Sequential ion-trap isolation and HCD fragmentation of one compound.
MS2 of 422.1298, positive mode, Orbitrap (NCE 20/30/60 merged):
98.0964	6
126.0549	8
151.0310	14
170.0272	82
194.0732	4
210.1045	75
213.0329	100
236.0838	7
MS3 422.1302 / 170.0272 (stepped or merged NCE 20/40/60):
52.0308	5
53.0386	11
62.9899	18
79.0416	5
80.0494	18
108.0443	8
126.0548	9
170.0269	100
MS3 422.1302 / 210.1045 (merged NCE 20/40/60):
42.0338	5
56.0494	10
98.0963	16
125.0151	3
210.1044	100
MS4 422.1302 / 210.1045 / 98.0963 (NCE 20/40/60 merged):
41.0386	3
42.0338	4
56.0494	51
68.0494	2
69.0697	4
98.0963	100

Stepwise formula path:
C20H25ClN3O3S+, minus C13H17ClN2O gives C7H8NO2S+
C20H25ClN3O3S+, minus C8H8N2O3S gives C12H17ClN+, minus C6H5Cl gives C6H12N+
Q: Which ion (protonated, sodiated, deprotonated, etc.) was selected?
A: [M+H]+
Q: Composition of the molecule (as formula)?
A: C20H24ClN3O3S
Q: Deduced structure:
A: CC1(c2ccc(Cl)cc2)CCN(C(=O)NCc2ncccc2S(C)(=O)=O)CC1
